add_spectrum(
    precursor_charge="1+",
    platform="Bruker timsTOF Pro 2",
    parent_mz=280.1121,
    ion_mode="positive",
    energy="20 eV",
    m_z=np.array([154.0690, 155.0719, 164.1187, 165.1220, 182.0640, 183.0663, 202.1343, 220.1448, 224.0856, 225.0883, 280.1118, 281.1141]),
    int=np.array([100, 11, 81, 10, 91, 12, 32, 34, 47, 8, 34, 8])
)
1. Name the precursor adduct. [M+H]+
2. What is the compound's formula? C13H17N3O2S
3. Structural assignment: CCc1nc(Cn2c3c(sc2=O)CCCCC3)no1
